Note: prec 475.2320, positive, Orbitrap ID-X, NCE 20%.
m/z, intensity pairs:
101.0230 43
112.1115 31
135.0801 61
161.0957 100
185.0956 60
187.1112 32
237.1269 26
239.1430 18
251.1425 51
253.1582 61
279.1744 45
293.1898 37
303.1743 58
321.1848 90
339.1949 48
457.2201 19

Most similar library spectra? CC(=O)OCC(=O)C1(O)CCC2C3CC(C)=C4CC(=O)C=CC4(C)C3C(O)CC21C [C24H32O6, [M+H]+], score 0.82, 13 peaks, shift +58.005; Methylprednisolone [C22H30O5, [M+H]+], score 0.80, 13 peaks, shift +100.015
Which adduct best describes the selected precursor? [M+H]+
Which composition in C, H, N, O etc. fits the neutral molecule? C26H34O8
Name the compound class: Steroids and steroid derivatives / Pregnane steroids
Annotated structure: C1=CC2(C)C(=CC1=O)C(C)CC1C2C(O)CC2(C)C1CCC2(O)C(=O)COC(=O)CCC(=O)O
Name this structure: Methylprednisolone hemisuccinate
